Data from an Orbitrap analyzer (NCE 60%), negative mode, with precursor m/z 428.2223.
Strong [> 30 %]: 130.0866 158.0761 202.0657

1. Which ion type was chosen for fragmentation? [M+Cl]-
2. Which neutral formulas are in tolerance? C23H31N5O (+0.1 ppm), C15H32F5N5O (+0.5 ppm), C19H36FNO6 (+0.6 ppm), C22H35NO5 (+3.5 ppm), C20H37F2NO2S (+4.0 ppm); 13 CHNOPSFCl formulas within 5 ppm
3. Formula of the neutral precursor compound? C23H31N5O
4. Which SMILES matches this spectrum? Cc1ccc2c(c1)C(NC(=O)NC1CCN(c3cc(C)nc(C)n3)CC1)CCC2
